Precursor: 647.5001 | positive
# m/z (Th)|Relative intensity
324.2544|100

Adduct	[2M+H]+
Neutral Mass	323.2460
Formula	C19H33NO3
Fragments	324.2544 C19H34NO3+
Instrument	Bruker timsTOF Pro 2
Collision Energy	20 eV
Ccs	276.9
